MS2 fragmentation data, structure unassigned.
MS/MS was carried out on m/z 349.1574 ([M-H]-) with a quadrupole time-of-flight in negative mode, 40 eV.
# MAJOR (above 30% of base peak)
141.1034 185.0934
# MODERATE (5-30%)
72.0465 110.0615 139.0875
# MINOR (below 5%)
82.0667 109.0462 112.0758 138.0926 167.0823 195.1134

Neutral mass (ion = [M-H]-): 349.1574 + 1.0073 = 350.1647 Da.
54 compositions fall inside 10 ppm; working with C18H23FN2O4 (+1.4 ppm; RDBE 8).
Which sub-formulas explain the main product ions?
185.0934 C8H13N2O3-, loss of C10H9FO
167.0823 C8H11N2O2-, loss of C10H11FO2
141.1034 C7H13N2O-, loss of C11H9FO3
139.0875 C7H11N2O-, loss of C11H11FO3
110.0615 C6H8NO-, loss of C12H14FNO3
82.0667 C5H8N-, loss of C13H14FNO4
72.0465 C3H6NO-, loss of C15H16FNO3
Which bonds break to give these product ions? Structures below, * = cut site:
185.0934 *N1CC(C(=O)NC)CCC1C(=O)O
141.1034 *C1CCC(C(=O)NC)CN1*
139.0875 *C1CCC(C(=O)NC)CN1*
110.0615 *CCC(C*)C(=O)NC
Match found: C18H23FN2O4 / CNC(=O)C1CCC(C(=O)O)N(C(=O)CCCc2ccc(F)cc2)C1
